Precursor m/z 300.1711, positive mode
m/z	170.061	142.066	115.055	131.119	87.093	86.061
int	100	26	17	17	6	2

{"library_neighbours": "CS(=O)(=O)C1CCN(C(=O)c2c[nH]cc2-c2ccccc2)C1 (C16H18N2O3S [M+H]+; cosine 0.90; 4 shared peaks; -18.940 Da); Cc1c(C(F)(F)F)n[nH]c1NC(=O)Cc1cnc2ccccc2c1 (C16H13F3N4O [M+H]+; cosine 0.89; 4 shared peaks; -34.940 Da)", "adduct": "[M+H]+", "neutral_mass": "299.1634", "formula": "C17H21N3O2", "smiles": "CN(C)C1CN(C(=O)c2c[nH]cc2-c2ccccc2)CC1O", "instrument": "Bruker timsTOF Pro 2", "collision_energy": "40 eV", "ccs": "167.0"}
